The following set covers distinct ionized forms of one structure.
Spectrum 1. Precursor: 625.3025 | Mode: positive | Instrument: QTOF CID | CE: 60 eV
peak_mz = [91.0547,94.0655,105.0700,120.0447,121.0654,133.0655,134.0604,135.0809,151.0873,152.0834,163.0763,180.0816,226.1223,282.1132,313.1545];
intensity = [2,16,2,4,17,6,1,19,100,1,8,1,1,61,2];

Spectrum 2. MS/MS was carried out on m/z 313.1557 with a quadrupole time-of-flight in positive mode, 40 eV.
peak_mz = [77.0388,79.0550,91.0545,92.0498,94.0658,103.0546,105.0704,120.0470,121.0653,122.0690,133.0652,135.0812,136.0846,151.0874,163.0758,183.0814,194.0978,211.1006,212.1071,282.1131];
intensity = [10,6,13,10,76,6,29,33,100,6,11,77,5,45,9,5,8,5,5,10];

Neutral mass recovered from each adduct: 312.1476 from 625.3025 as [2M+H]+; 312.1484 from 313.1557 as [M+H]+.
Formula	C18H20N2O3
Fragments	from the [2M+H]+ precursor, 282.1132 C17H16NO3+; 151.0873 C8H11N2O+; 135.0809 C9H11O+; 121.0654 C8H9O+; 94.0655 C6H8N+
Smiles	c1(C(=O)NC)cccc(NC(=O)CCc2cccc(OC)c2)c1
